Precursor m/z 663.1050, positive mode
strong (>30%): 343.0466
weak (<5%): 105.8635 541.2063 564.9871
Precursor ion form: [2M+Na]+
Calculate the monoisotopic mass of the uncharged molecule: 320.0564
Best-fit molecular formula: C15H13ClN2O4
Can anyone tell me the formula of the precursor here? C30H26Cl2N4NaO8+
Instrument: Bruker timsTOF Pro 2
Collision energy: 20/40/60 eV combined
CCS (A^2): 234.5
